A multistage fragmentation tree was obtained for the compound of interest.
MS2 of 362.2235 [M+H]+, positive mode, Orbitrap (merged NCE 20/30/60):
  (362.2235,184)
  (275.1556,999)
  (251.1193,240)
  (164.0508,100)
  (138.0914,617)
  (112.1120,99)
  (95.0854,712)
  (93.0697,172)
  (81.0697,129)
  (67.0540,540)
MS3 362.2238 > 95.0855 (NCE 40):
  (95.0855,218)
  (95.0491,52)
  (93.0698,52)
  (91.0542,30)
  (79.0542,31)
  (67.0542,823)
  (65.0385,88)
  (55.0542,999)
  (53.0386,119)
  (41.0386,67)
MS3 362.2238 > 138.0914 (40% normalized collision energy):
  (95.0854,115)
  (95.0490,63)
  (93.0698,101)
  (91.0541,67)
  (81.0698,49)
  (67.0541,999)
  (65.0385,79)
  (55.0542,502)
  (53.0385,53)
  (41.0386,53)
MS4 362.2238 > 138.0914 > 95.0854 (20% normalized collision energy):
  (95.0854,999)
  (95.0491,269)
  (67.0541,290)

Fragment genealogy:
C20H29FN3O2+ -(C13H18FN3O2)-> C7H11+
C20H29FN3O2+ -(C12H17FN2O)-> C8H12NO+ -(CHNO)-> C7H11+
{"formula": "C20H28FN3O2", "smiles": "O=C(NCC(c1ccccc1F)N1CCOCC1)N1CCC(C2CC2)C1"}
